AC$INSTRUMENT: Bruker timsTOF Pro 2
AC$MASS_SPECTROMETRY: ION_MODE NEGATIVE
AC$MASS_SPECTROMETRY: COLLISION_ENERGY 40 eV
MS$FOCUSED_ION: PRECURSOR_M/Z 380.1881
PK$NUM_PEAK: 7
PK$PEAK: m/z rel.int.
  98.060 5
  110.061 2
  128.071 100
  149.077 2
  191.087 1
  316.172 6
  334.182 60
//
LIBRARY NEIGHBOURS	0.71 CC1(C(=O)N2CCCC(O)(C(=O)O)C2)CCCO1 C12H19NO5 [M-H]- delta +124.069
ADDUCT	[M+HCOO]-
NEUTRAL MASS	335.1897
FORMULA	C19H26FNO3
PRECURSOR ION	C20H27FNO5-
FRAGMENTS	334.182 C19H25FNO3-, 316.172 C19H23FNO2-, 128.071 C6H10NO2-, 98.060 C5H8NO-
GROUPS	amide, alcohol, benzene ring, aryl fluoride
SMILES	c1cc(F)ccc1CC1(CNC(=O)C2CCOCC2)CCCC1O
